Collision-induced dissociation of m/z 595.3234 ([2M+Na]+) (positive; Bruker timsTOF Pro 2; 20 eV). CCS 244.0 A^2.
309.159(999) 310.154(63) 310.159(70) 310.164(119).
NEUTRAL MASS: 286.1681
FORMULA: C17H22N2O2
